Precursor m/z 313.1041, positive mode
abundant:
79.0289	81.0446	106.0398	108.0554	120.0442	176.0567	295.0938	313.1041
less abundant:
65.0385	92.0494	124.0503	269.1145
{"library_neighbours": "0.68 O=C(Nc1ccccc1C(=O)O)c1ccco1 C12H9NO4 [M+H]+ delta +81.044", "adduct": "[M+H]+", "candidate_formulas": "C14H12N6O3 (-0.8 ppm), C22H16S (-1.4 ppm), C12H22FO4PS (+2.5 ppm), C8H17ClF4N4O2 (-2.5 ppm), C9H12F4N6O2 (+3.3 ppm); 29 CHNOPSFCl formulas within 5 ppm", "formula": "C14H12N6O3", "fragments": "295.0938 C14H11N6O2+; 176.0567 C7H6N5O+; 120.0442 C7H6NO+", "class": "Pteridines and derivatives", "name": "4-[(2-amino-4-hydroxypteridin-6-yl)methylamino]benzoic acid", "smiles": "Nc1nc(=O)c2nc(CNc3ccc(C(=O)O)cc3)cnc2[nH]1", "instrument": "Orbitrap ID-X, MSn scans merged into one pseudo-MS2", "collision_energy": "merged NCE 20/30/40/60"}
